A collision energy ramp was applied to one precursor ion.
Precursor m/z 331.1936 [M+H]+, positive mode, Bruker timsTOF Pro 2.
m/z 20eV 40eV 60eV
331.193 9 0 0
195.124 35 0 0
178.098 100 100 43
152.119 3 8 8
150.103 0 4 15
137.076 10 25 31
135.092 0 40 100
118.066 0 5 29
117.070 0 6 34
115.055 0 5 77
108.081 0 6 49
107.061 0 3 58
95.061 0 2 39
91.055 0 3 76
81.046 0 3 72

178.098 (C9H12N3O+) dominates at low energy and 135.092 (C8H11N2+) at high energy.
FRAGMENTS	195.124 C9H15N4O+, 178.098 C9H12N3O+, 150.103 C8H12N3+, 137.076 C9H10F+, 135.092 C8H11N2+, 117.070 C9H9+, 115.055 C9H7+, 108.081 C7H10N+
FORMULA	C18H23FN4O
SMILES	Cc1ccc(C(C)NC(=O)N2CCC(c3c[nH]cn3)CC2)cc1F
